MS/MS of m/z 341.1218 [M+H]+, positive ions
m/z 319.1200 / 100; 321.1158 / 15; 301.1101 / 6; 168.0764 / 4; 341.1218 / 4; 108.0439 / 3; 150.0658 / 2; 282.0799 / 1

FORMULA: C15H15F3N4O2
PRECURSOR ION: C15H16F3N4O2+
FRAGMENTS: 321.1158 C15H15F2N4O2+; 301.1101 C15H14FN4O2+; 108.0439 C6H6NO+
SMILES: O=C(CCc1ccc(=O)[nH]c1)N1CCn2nc(C(F)(F)F)cc2C1
INSTRUMENT: Orbitrap ID-X
COLLISION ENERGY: NCE 30
